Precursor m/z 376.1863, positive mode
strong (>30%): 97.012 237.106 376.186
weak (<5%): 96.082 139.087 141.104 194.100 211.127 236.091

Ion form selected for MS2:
[M+H]+
Empirical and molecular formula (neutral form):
C20H26FN3OS
Identify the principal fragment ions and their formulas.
237.106 C12H17N2OS+; 96.082 C6H10N+
Molecular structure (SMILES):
C1(CNC(=O)NCCc2cccc(F)c2)CCN(Cc2cccs2)CC1
Instrument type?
Bruker timsTOF Pro 2
Collision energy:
stepped 20/40/60 eV
Collision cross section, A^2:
183.9
